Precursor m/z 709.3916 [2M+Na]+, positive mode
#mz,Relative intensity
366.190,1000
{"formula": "C18H25N5O2", "fragments": "366.190 C18H25N5NaO2+", "rdbe": "9", "instrument": "Bruker timsTOF Pro 2", "collision_energy": "60 eV", "ccs": "265.9"}
